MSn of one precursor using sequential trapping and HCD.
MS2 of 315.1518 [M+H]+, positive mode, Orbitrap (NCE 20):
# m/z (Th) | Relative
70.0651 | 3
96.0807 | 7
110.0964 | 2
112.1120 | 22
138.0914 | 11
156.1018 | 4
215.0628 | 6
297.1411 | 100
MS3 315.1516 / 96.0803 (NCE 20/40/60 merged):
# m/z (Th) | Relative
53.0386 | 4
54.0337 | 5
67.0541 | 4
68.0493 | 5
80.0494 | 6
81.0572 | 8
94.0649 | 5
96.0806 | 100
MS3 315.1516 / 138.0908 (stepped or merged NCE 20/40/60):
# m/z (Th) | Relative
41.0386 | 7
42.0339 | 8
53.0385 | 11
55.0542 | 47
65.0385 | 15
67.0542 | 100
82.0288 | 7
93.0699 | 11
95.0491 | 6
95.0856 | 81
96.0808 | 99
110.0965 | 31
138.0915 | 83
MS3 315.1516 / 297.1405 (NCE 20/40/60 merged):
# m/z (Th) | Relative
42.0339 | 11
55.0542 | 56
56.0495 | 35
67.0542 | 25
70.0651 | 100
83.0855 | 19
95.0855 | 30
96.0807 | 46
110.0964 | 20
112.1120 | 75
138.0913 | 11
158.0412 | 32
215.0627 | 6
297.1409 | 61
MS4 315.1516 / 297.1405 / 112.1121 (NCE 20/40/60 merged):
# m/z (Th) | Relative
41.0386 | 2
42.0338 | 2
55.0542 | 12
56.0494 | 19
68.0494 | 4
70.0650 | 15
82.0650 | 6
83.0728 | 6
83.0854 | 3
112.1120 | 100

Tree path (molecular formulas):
C15H21F2N2O3+, minus C9H11F2NO3 gives C6H10N+
C15H21F2N2O3+, minus C7H9F2NO2 gives C8H12NO+
C15H21F2N2O3+, minus H2O gives C15H19F2N2O2+, minus C8H5F2NO2 gives C7H14N+
formula	C15H20F2N2O3
smiles	CCC1(O)CCN(C(=O)Nc2cc(F)c(F)cc2OC)CC1
